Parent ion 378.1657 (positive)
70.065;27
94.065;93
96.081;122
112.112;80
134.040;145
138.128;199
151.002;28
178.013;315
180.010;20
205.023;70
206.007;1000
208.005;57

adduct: [M+H]+
neutral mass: 377.1573
candidate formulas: C15H27ClF3NO4 (+0.9 ppm), C19H24FN3O2S (+2.9 ppm), C13H24ClF4N5O (-5.6 ppm); 93 CHNOPSFCl formulas within 10 ppm
formula: C19H24FN3O2S
fragments: 206.007 C10H5FNOS+, 178.013 C9H5FNS+, 138.128 C9H16N+
rdbe: 9
smiles: CC1CCN(CC(O)CNC(=O)c2csc(-c3ccc(F)cc3)n2)CC1
instrument: Bruker timsTOF Pro 2
collision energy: 60 eV
ccs: 195.0
